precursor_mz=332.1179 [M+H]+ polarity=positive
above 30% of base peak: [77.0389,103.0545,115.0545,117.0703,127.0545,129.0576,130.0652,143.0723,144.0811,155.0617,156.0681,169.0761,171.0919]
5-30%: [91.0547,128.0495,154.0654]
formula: C15H17N5O2S
groups: sulfonamide, benzene ring, pyrazole
smiles: c1(C(C)NS(=O)(=O)c2cnn(C)c2)cccc(-n2cccn2)c1
instrument: Bruker timsTOF Pro 2
collision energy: 60 eV
ccs: 172.0
